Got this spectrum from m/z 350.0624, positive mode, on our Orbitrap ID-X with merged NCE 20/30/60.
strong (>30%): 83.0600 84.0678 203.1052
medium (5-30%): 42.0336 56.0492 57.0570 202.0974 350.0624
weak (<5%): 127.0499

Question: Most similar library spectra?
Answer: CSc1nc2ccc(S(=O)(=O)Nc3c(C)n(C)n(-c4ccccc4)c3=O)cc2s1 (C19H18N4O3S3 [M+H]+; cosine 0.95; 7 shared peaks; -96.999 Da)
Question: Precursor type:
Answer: [M+H]+
Question: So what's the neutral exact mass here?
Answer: 349.0555
Question: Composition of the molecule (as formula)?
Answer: C15H15N3O3S2
Question: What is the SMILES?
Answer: Cc1c(NS(=O)(=O)c2cccs2)c(=O)n(-c2ccccc2)n1C
